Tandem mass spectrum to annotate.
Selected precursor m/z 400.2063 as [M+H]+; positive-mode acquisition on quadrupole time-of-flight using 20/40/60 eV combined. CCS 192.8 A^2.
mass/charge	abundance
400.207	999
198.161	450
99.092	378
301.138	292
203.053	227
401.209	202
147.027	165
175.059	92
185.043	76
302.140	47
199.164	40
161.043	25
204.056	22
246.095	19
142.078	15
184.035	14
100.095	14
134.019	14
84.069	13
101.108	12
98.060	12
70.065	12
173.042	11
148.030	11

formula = C22H29N3O2S
smiles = c1cccc2scc(CCCC(=O)N3CCN(CC(=O)N4CCCC4)CC3)c12
name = 4-(1-benzothiophen-3-yl)-1-{4-[2-oxo-2-(pyrrolidin-1-yl)ethyl]piperazin-1-yl}butan-1-one
